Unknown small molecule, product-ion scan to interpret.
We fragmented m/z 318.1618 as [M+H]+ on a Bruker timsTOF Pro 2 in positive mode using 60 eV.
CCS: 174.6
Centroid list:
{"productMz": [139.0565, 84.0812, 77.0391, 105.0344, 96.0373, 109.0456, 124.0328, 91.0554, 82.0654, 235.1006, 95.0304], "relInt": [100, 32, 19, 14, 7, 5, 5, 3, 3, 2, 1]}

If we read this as [M+H]+, the neutral should be 318.1618 - 1.0073 = 317.1545 Da.
Accurate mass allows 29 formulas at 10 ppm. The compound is C17H20FN3O2 (+1.8 ppm, 9 rings plus double bonds).
What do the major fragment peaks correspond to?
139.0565 C8H8FO+, loss of C9H13N3O
109.0456 C7H6F+, loss of C10H15N3O2; fluorobenzyl
96.0373 C6H5F+, loss of C11H16N3O2
84.0812 C5H10N+, loss of C12H11FN2O2
77.0391 C6H5+, loss of C11H16FN3O2; phenyl
Confirmed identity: 2-(3-fluoro-4-methoxyphenyl)-1-{2-[(1H-pyrazol-1-yl)methyl]pyrrolidin-1-yl}ethan-1-one, C17H20FN3O2, COc1ccc(CC(=O)N2CCCC2Cn2cccn2)cc1F
